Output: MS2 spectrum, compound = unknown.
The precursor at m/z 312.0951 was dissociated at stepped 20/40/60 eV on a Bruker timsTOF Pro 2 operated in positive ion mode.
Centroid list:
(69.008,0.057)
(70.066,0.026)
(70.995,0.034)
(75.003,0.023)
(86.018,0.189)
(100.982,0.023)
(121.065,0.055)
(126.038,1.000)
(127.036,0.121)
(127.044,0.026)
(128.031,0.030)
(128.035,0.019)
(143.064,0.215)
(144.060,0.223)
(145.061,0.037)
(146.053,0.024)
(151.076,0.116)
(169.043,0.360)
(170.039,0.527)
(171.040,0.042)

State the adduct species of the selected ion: [M+H]+
Composition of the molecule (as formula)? C12H17N5OS2
Please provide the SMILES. n1c(CNC(=O)Nc2nnc(CCC)s2)sc(C)c1C
